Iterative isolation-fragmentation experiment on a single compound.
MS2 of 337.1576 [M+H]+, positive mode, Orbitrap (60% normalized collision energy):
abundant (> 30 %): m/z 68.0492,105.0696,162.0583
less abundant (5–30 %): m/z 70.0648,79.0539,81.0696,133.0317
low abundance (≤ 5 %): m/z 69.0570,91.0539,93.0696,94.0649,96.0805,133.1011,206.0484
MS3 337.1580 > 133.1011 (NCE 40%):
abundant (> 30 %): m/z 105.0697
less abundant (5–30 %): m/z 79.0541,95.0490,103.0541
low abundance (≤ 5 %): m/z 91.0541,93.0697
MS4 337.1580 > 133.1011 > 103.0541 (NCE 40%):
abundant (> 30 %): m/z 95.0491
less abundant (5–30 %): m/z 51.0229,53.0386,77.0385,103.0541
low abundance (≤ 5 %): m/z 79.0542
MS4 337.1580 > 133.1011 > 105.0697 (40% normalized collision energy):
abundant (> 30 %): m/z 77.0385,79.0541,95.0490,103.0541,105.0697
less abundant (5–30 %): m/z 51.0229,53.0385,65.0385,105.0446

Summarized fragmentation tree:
C17H25N2O3S+ -(C7H12N2O3S)-> C10H13+ -(C2H6)-> C8H7+
C17H25N2O3S+ -(C7H12N2O3S)-> C10H13+ -(C2H4)-> C8H9+
Q: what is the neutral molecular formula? C17H24N2O3S
Tentative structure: CC(C)c1ccccc1CNC(=O)N1CC2CCS(=O)(=O)C2C1
